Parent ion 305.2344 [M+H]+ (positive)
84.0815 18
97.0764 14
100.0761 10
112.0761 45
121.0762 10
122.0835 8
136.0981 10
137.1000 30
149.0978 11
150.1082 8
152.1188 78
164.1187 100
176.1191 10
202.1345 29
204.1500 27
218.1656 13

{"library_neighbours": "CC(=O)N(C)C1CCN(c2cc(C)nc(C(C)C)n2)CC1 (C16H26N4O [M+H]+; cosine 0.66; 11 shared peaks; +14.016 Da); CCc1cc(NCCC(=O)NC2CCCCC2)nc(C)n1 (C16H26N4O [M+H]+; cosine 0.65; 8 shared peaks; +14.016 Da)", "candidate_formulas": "C17H28N4O (+2.7 ppm), C15H33N2O2P (-2.8 ppm), C16H33ClN2O (-3.3 ppm); 8 CHNOPSFCl formulas within 10 ppm", "formula": "C17H28N4O", "fragments": "204.1500 C12H18N3+, 202.1345 C12H16N3+, 164.1187 C9H14N3+, 152.1188 C8H14N3+, 112.0761 C6H10NO+", "smiles": "CCc1cc(N2CC(C)C(N3CCOCC3)C2)nc(CC)n1", "instrument": "Bruker timsTOF Pro 2", "collision_energy": "60 eV", "ccs": "181.8"}
